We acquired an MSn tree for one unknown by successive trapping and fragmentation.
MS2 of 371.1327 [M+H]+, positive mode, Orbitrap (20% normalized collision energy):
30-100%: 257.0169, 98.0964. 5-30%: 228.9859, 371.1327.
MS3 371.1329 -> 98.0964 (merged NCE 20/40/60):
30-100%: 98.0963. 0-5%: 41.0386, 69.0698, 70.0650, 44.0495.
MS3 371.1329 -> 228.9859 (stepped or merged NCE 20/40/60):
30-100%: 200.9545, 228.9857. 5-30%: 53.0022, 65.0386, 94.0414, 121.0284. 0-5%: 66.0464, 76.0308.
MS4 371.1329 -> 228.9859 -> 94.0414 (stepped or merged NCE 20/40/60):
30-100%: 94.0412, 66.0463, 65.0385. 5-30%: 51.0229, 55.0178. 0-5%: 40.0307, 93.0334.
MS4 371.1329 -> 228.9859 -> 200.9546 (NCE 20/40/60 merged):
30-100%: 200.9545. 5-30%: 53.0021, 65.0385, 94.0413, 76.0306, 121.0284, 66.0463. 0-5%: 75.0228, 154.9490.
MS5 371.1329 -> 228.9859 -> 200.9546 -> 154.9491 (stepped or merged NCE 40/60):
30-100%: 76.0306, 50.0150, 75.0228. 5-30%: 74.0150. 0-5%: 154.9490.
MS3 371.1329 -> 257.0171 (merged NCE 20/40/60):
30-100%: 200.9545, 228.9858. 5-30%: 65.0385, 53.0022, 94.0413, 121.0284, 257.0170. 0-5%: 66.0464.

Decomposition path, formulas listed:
C17H28BrN2O2+ -(C11H16BrNO2)-> C6H12N+
C17H28BrN2O2+ -(C8H18N2)-> C9H10BrO2+ -(C2H4)-> C7H6BrO2+ -(CH2O2)-> C6H4Br+
C17H28BrN2O2+ -(C6H14N2)-> C11H14BrO2+
formula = C17H27BrN2O2
smiles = CCOc1cc(CNCC2CCNCC2)cc(Br)c1OCC
name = N-(3-bromo-4,5-diethoxybenzyl)-N-(4-piperidinylmethyl)amine
